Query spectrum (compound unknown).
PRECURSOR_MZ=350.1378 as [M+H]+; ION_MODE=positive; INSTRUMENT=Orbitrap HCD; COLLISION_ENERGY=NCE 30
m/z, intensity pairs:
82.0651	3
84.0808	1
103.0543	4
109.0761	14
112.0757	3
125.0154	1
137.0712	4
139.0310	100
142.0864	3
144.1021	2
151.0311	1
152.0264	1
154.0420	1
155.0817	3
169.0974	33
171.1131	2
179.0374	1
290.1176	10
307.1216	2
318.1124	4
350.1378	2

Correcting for [M+H]+, the parent compound comes out at 350.1378 - 1.0073 = 349.1305 Da.
Note: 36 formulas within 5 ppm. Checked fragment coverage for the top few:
C16H20ClN5O2 -0.1 ppm, 100%
C15H20N5O3P +0.4 ppm, 100%
C12H21FN5O4P -2.9 ppm, 100%
C13H21ClFN5O3 -3.4 ppm, 99%
C16H20ClN5O2 and C15H20N5O3P explain the fragments about equally well. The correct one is C16H20ClN5O2 (-0.1 ppm, RDBE 9).
What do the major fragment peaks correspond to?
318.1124 C15H17ClN5O+, loss of methanol (CH4O)
290.1176 C14H17ClN5+, loss of C2H4O2
142.0864 C7H12NO2+, loss of C9H9ClN4
139.0310 C8H8Cl+, loss of C8H13N5O2
103.0543 C8H7+, loss of C8H14ClN5O2
82.0651 C5H8N+, loss of C11H13ClN4O2
Observed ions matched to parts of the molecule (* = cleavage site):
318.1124 *C(=O)C1CCN(c2nnnn2CCc2ccc(Cl)cc2)CC1
290.1176 *C1CCN(c2nnnn2CCc2ccc(Cl)cc2)CC1
142.0864 *N1CCC(C(=O)OC)CC1
139.0310 *CCc1ccc(Cl)cc1
The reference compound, COC(=O)C1CCN(c2nnnn2CCc2ccc(Cl)cc2)CC1, has the formula C16H20ClN5O2.
